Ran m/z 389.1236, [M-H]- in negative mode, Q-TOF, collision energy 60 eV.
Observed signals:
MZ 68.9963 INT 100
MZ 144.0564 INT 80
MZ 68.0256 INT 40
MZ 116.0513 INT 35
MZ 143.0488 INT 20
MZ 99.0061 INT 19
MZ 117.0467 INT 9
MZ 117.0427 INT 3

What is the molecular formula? C19H17F3N4O2
Major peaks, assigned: 144.0564 C8H6N3-, 99.0061 C2H2F3O-, 68.9963 CF3-, 68.0256 C2H2N3-
What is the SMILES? n1(-c2ccc(C(=O)NCc3ccc(COCC(F)(F)F)cc3)cc2)cncn1
Name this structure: 4-(1H-1,2,4-triazol-1-yl)-N-({4-[(2,2,2-trifluoroethoxy)methyl]phenyl}methyl)benzamide
